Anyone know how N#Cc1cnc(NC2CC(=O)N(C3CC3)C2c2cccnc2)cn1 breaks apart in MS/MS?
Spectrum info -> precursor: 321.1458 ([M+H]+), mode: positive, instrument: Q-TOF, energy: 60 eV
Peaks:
30-100%: 80.049 [C5H6N+] 91.055 92.050 [C6H6N+] 104.024 [C5H2N3+] 117.058 [C8H7N+] 118.063 144.073 145.076 [C9H9N2+]
CCS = 187.2
